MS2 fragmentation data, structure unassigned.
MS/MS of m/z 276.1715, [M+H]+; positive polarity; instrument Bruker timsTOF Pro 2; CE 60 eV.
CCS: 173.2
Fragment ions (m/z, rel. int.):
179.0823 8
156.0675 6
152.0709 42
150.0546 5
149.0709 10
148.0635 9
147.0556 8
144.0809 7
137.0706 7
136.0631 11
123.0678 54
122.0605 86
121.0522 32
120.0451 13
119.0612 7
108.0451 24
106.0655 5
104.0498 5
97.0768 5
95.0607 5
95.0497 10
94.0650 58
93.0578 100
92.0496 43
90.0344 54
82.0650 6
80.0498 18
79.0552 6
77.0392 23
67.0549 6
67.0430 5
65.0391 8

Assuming [M+H]+, subtracting the adduct gives 276.1715 - 1.0073 = 275.1642 Da for the neutral.
Candidate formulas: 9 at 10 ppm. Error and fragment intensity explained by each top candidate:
C8H21N9S +0.6 ppm, 58%
C12H22FN3O3 -1.1 ppm, 41%
C15H21N3O2 +3.1 ppm, 99%
C10H22ClN7 +6.2 ppm, 75%
C8H18FN9O +8.7 ppm, 85%
We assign C15H21N3O2, which fits the MS/MS peaks best (+3.1 ppm; RDBE = 7).
Top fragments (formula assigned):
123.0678 C7H9NO+, loss of C8H13N2O
122.0605 C7H8NO+, loss of C8H14N2O
94.0650 C6H8N+, loss of C9H14N2O2
93.0578 C6H7N+, loss of C9H15N2O2
90.0344 C6H4N+, loss of C9H18N2O2
Observed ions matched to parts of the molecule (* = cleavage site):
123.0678 *c1cncc(COC)c1
122.0605 *c1cncc(COC)c1
93.0578 *Cc1cncc(*)c1
90.0344 *Cc1cncc(*)c1
This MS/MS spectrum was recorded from O=C(c1cncc(COC)c1)N1CC(N)C2(CCC2)C1, which has the formula C15H21N3O2.
Some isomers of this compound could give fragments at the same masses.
